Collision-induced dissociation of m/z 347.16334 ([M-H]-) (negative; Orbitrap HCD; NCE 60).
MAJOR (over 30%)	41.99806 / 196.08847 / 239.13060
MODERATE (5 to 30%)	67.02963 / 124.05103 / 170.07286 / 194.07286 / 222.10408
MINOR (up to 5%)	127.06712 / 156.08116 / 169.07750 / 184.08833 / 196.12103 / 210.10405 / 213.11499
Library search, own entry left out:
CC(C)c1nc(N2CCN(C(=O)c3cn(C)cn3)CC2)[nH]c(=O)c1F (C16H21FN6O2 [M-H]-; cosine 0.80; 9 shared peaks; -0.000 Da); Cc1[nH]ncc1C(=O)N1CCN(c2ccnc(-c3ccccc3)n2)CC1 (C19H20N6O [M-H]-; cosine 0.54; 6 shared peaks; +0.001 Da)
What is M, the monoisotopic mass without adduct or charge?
348.1710
Possible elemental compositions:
C16H29FN2OS2 (+0.2 ppm), C13H25ClF4N4 (+0.7 ppm), C16H21FN6O2 (-1.1 ppm), C18H24F4O2 (-1.8 ppm); 27 CHNOPSFCl formulas within 5 ppm
What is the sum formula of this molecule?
C16H21FN6O2
Formula, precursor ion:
C16H20FN6O2-
Determine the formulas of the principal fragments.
124.05103 C5H6N3O-, 67.02963 C3H3N2-, 41.99806 CNO-
What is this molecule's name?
5-fluoro-6-(propan-2-yl)-2-{4-[2-(1H-pyrazol-1-yl)acetyl]piperazin-1-yl}-3,4-dihydropyrimidin-4-one
What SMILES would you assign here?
CC(C)c1nc(N2CCN(C(=O)Cn3cccn3)CC2)[nH]c(=O)c1F
